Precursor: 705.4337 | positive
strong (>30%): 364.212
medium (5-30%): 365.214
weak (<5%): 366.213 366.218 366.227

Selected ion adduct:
[2M+Na]+
Neutral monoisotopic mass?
341.2216
Which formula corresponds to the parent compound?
C19H27N5O
Best-matching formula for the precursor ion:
C38H54N10NaO2+
IHD?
9
Which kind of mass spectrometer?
Bruker timsTOF Pro 2
Collision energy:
40 eV
CCS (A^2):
263.3
